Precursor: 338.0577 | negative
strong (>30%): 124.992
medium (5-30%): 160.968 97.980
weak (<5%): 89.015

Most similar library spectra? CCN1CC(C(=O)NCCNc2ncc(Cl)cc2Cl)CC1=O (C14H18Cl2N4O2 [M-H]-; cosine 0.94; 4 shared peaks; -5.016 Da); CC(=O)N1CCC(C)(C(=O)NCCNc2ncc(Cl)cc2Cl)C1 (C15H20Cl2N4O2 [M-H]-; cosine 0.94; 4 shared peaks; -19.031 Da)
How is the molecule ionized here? [M-H]-
Candidate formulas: C14H14ClF4NO2 (+0.2 ppm), C12H11ClFN7O2 (+0.9 ppm), C14H15Cl2N5O (-1.1 ppm), C11H17NO9S (+7.6 ppm), C8H17Cl2F2N5O3 (-7.9 ppm); 98 CHNOPSFCl formulas within 10 ppm
Formula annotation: C14H15Cl2N5O
Main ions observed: 160.968 C5H3Cl2N2-; 124.992 C5H2ClN2-; 89.015 C5HN2-
Compound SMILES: CCc1ncncc1C(=O)NCCNc1ncc(Cl)cc1Cl
Instrument: Bruker timsTOF Pro 2
CE: 60 eV
CCS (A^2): 176.0
